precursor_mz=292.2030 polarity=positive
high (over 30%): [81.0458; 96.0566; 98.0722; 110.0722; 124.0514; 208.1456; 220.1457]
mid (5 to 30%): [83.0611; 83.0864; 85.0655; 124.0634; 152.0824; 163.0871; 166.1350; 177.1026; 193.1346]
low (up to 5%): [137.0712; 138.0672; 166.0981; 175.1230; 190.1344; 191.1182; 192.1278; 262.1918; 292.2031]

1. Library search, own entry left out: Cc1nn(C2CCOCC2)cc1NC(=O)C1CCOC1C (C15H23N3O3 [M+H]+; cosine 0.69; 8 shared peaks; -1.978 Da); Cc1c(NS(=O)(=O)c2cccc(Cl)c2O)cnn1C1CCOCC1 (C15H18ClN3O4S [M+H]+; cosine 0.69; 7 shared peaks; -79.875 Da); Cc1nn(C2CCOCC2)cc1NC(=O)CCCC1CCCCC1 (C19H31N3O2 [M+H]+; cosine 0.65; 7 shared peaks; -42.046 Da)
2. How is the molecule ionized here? [M+H]+
3. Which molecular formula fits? C16H25N3O2
4. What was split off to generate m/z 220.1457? C4H8O
5. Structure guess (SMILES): Cc1nn(C2CCOCC2)cc1NC(=O)CCCC1CC1
6. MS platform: Bruker timsTOF Pro 2
7. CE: 40 eV
8. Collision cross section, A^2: 181.1
